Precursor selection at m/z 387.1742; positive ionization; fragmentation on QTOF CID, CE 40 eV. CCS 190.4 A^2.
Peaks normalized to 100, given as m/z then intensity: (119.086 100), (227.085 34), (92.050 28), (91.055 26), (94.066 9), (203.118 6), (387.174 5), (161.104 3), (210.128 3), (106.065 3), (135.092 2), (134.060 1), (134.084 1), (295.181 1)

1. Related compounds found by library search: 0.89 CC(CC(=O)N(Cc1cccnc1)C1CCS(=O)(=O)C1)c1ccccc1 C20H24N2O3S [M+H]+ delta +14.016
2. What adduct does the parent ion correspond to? [M+H]+
3. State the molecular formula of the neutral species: C21H26N2O3S
4. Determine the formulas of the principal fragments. 227.085 C10H15N2O2S+, 203.118 C12H15N2O+, 119.086 C9H11+, 94.066 C6H8N+, 92.050 C6H6N+
5. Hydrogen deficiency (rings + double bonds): 10
6. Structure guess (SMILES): CC(C)(CC(=O)N(Cc1cccnc1)C1CCS(=O)(=O)C1)c1ccccc1
